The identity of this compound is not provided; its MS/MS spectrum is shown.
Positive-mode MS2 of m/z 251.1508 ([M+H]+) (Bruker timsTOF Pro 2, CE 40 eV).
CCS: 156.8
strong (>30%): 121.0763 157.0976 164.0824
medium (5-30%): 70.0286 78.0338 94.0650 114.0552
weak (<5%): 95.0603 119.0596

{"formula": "C12H18N4O2", "smiles": "O=C(NCCNc1ccccn1)N1CCOCC1", "name": "N-{2-[(pyridin-2-yl)amino]ethyl}morpholine-4-carboxamide"}
